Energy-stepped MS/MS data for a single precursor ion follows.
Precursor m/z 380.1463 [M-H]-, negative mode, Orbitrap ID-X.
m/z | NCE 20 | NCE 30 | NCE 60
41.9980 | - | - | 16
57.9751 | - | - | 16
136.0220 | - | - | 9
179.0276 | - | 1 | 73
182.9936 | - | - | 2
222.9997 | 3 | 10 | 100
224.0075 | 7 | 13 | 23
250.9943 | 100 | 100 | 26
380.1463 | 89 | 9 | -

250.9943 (C10H7N2O2S2-) is most intense at low collision energy but is overtaken by 222.9997 (C9H7N2OS2-) at high collision energy.
Q: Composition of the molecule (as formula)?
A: C18H27N3O2S2
Q: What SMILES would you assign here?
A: n1c(SCC(=O)N(CCCC)CCCC)[nH]c(=O)c2c(C)c(C)sc12
